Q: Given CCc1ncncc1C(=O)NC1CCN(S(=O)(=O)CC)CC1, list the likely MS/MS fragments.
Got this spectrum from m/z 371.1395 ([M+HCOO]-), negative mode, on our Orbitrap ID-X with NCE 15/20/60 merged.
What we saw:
41.9981 (24), 44.9977 (46), 63.9619 (51), 79.0296 (55), 93.0010 (57), 107.0610 (232), 233.1401 (43), 325.1337 (999)
